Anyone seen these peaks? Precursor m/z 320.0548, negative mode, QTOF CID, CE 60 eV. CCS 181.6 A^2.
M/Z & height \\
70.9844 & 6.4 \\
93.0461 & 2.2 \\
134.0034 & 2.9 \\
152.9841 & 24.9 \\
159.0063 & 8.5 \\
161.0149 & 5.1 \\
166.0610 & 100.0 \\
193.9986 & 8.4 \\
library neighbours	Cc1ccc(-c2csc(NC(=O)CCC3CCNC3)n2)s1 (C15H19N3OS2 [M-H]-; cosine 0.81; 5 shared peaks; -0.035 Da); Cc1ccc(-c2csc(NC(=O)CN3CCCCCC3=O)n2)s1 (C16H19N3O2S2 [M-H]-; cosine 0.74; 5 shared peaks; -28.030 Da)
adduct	[M-H]-
formula	C14H15N3O2S2
fragments	193.9986 C8H6N2S2-
smiles	Cc1ccc(-c2csc(NC(=O)CN3CCCC3=O)n2)s1
name	N-[4-(5-methylthiophen-2-yl)-1,3-thiazol-2-yl]-2-(2-oxopyrrolidin-1-yl)acetamide
